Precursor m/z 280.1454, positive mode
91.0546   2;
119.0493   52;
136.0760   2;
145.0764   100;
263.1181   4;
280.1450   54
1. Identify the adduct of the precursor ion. [M+H]+
2. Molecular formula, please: C17H17N3O
3. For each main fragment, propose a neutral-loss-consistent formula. 263.1181 C17H15N2O+; 145.0764 C9H9N2+; 119.0493 C8H7O+
4. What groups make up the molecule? amide, benzene ring, imidazole
5. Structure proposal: Cc1ccc(C(=O)NC(C)c2nc3ccccc3[nH]2)cc1
6. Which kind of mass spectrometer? Bruker timsTOF Pro 2
7. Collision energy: 20 eV
8. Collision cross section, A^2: 170.6
